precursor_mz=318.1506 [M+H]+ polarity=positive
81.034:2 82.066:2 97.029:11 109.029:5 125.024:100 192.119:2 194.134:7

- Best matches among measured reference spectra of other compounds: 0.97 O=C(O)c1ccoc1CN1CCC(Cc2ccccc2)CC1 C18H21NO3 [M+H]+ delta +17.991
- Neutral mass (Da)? 317.1427
- Which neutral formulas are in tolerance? C18H20FNO3 (+1.9 ppm), C21H19NO2 (+5.5 ppm), C13H20F5NO2 (+6.0 ppm), C13H23N3O4S (+7.6 ppm), C11H25F2N3OS2 (+8.2 ppm); 37 CHNOPSFCl formulas within 10 ppm
- Neutral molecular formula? C18H20FNO3
- Fragment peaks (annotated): 194.134 C12H17FN+; 125.024 C6H5O3+; 97.029 C5H5O2+
- Substructure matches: carboxylic acid; tertiary amine; benzene ring; piperidine; furan; aryl fluoride
- SMILES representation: O=C(O)c1ccoc1CN1CCC(Cc2cccc(F)c2)CC1
- MS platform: Bruker timsTOF Pro 2
- Which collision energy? 40 eV
- Collision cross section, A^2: 176.4
